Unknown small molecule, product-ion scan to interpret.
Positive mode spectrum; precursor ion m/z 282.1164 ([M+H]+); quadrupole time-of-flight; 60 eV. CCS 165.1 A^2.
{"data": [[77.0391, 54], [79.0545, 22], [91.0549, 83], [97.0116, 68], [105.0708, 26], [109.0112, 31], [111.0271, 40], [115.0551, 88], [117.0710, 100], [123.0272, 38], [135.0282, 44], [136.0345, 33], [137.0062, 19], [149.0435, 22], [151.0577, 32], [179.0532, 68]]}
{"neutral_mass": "281.1086", "formula": "C14H19NO3S", "smiles": "COC(=O)CCNC(=O)c1csc2c1CCC(C)C2", "name": "methyl 3-[(6-methyl-4,5,6,7-tetrahydro-1-benzothiophen-3-yl)formamido]propanoate"}
